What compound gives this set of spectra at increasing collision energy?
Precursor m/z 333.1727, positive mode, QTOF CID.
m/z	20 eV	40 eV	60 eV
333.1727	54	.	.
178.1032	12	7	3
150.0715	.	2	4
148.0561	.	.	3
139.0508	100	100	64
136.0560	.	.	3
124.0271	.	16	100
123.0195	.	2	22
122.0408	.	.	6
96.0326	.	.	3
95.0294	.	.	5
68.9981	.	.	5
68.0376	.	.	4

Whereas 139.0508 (C6H7N2O2+) is the most intense fragment under gentle conditions, 124.0271 (C5H4N2O2+) prevails under harsh ones.
adduct: [M+H]+
fragments: 178.1032 C11H13FN+; 139.0508 C6H7N2O2+; 124.0271 C5H4N2O2+; 123.0195 C5H3N2O2+
formula: C17H21FN4O2
smiles: COc1c(C(=O)NC2CCCN(c3cccc(F)c3)C2)cnn1C
